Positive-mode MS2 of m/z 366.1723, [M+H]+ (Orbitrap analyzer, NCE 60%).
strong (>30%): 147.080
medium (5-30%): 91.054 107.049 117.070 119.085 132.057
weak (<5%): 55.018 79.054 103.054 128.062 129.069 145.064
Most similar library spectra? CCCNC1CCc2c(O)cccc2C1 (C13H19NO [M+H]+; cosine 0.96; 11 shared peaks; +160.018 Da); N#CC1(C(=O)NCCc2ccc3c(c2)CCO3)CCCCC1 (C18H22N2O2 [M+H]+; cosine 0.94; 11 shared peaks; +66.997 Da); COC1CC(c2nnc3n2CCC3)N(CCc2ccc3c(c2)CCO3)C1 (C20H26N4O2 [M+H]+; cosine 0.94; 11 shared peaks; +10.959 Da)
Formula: C19H27NO4S
Q: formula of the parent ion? C19H28NO4S+
Peak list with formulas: 147.080 C10H11O+, 132.057 C9H8O+, 129.069 C10H9+, 128.062 C10H8+, 119.085 C9H11+, 117.070 C9H9+, 107.049 C7H7O+, 91.054 C7H7+
Canonical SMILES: C(CS(=O)(=O)N1CCC2(CC(OCC)C2)C1)c1ccc2c(c1)CCO2
